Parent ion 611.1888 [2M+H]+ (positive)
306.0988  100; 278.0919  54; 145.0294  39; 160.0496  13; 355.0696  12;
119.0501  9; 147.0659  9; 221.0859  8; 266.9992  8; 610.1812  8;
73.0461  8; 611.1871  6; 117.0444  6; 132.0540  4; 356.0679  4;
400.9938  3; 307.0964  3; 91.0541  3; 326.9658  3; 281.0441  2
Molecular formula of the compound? C16H11N5O2. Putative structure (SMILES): O=C(Nc1cccc(-c2nn[nH]n2)c1)c1cc2ccccc2o1. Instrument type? Bruker timsTOF Pro 2. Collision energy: stepped 20/40/60 eV. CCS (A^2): 230.1.
